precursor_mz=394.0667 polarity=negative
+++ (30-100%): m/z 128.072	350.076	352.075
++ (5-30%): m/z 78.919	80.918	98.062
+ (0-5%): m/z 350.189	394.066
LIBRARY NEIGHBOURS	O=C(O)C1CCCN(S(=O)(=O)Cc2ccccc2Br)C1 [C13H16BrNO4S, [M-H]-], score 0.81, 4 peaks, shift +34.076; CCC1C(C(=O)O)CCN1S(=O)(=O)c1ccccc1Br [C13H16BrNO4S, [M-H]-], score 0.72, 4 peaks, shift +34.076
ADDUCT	[M-H]-
FORMULA	C18H22BrNO4
GROUPS	carboxylic acid; amide; benzene ring; aryl bromide
SMILES	O=C(O)C1(C(=O)NC2CCCCc3cc(Br)ccc32)CCOCC1
INSTRUMENT	Bruker timsTOF Pro 2
COLLISION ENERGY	20/40/60 eV combined
CCS	189.0
